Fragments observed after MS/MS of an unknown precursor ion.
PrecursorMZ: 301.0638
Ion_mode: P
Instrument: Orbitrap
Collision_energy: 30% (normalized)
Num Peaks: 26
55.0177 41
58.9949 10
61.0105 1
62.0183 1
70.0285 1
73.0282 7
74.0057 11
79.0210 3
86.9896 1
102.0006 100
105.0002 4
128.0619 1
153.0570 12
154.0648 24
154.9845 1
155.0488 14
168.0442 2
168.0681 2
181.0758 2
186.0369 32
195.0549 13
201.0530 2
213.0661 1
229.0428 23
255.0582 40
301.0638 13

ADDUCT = [M+H]+
FORMULA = C15H12N2O3S
SMILES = O=C(O)CCSc1nnc(-c2ccc3ccccc3c2)o1
